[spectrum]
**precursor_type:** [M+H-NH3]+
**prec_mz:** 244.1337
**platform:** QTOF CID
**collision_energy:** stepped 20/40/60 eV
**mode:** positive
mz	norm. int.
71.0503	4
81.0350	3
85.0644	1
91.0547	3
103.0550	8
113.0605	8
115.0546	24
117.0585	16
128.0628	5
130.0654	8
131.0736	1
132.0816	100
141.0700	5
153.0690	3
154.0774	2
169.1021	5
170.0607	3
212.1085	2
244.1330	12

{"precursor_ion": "C15H18NO2+", "fragments": "132.0816 C9H10N+, 130.0654 C9H8N+, 117.0585 C8H7N+, 115.0546 C9H7+, 113.0605 C6H9O2+, 103.0550 C8H7+, 81.0350 C5H5O+, 71.0503 C4H7O+", "formula": "C15H20N2O2", "groups": "amide, methoxy, primary amine, benzene ring", "smiles": "C1(C(=O)NC2Cc3ccccc3C2N)CC(OC)C1"}
